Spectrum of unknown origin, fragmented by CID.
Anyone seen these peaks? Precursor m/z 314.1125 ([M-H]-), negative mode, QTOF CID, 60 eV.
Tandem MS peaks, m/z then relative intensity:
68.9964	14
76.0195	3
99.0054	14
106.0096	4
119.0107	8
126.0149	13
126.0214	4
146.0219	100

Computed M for [M-H]-: 314.1125 + 1.0073 = 315.1198
Searched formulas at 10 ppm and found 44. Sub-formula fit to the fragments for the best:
C14H16F3N3O2 +1.0 ppm, 100%
C10H26N3O2PS2 -2.0 ppm, 96%
C12H27ClNO2PS +2.9 ppm, 96%
C10H23FN3O3PS +5.1 ppm, 96%
C13H22N3O2PS +8.7 ppm, 100%
Parsimony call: C14H16F3N3O2 (+1.0 ppm, RDBE 7) beats C13H22N3O2PS, which covers the fragments equally but needs more heteroatom kinds.
Peak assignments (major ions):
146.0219 C6H3F3N-, loss of C8H12N2O2
126.0149 C6H2F2N-, loss of C8H13FN2O2
106.0096 C6HFN-, loss of C8H14F2N2O2
68.9964 CF3-, loss of C13H15N3O2
Fragment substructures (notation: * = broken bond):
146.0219 *c1cnccc1C(F)(F)F
68.9964 *C(F)(F)F
The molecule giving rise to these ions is O=C(NCCC(=O)N1CCCC1)c1cnccc1C(F)(F)F (C14H16F3N3O2).
